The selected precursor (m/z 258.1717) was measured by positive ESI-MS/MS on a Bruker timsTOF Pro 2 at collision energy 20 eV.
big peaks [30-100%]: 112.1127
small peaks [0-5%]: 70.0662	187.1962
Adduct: [M+H]+
Neutral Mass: 257.1640
Candidate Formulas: C14H19N5 (+1.5 ppm), C11H20FN5O (-3.0 ppm), C13H24ClN3 (-5.6 ppm), C13H23NO4 (+6.7 ppm), C8H21F2N5O2 (-7.4 ppm)
Formula: C14H19N5
Fragments: 112.1127 C7H14N+
Smiles: CC1CCN(Cc2nnnn2-c2ccccc2)CC1
Name: 4-methyl-1-[(1-phenyl-1H-1,2,3,4-tetrazol-5-yl)methyl]piperidine
